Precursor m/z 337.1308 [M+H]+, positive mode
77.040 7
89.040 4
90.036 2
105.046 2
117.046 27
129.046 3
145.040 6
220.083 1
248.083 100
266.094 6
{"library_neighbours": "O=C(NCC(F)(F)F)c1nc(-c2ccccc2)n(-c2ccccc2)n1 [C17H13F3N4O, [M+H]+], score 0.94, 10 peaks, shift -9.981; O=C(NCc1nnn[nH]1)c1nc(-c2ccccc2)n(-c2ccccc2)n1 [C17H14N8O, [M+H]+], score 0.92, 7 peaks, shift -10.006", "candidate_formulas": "C10H20F4N4O2S (-2.3 ppm), C18H16N4O3 (+3.8 ppm), C15H17F5N2O (-7.7 ppm), C13H16F4N4O2 (+7.7 ppm); 65 CHNOPSFCl formulas within 10 ppm", "formula": "C18H16N4O3", "fragments": "248.083 C15H10N3O+, 129.046 C8H5N2+, 77.040 C6H5+", "rdbe": "13", "smiles": "n1c(C(=O)N(C)CC(=O)O)nn(-c2ccccc2)c1-c1ccccc1", "instrument": "Bruker timsTOF Pro 2", "collision_energy": "40 eV", "ccs": "180.3"}
